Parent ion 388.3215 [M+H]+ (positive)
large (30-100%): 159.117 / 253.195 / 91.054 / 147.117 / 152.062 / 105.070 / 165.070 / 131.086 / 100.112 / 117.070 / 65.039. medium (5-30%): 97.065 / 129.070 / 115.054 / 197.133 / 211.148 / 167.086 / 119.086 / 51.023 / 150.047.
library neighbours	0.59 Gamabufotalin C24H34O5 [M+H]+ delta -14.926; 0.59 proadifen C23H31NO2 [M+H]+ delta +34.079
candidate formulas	C18H41N7S (-0.5 ppm), C25H41NO2 (+1.3 ppm), C22H42FNO3 (-1.7 ppm), C20H42ClN5 (+3.5 ppm)
formula	C25H41NO2
fragments	253.195 C19H25+; 159.117 C12H15+; 147.117 C11H15+; 131.086 C10H11+; 117.070 C9H9+; 105.070 C8H9+; 100.112 C6H14N+; 91.054 C7H7+
class	Steroids and steroid derivatives / Androstane steroids
groups	ketone; tertiary amine; steroid-type tetracycle
smiles	CC12CCC(OCCN(CC)CC)CC1=CCC1C3CCC(=O)C3(C)CCC12
instrument	Orbitrap ID-X, MSn scans merged into one pseudo-MS2
collision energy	NCE 20/40/45/60 merged
